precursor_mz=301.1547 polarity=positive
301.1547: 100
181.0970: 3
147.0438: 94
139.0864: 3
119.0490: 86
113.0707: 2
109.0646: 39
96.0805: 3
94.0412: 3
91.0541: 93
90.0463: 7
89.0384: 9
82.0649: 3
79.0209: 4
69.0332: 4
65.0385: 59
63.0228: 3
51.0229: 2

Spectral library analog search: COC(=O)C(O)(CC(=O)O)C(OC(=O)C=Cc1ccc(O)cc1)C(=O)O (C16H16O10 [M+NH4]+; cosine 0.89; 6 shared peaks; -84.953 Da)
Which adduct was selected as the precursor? [M+H]+
What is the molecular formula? C17H20N2O3
Product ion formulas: 147.0438 C9H7O2+; 119.0490 C8H7O+; 109.0646 C7H9O+; 91.0541 C7H7+; 65.0385 C5H5+
Translate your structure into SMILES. O=C1CC2(CCN(C(=O)c3ccc4c(c3)COC4)CC2)CN1
MS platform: Orbitrap ID-X, MSn scans merged into one pseudo-MS2
Which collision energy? NCE 20/40/45/60 merged
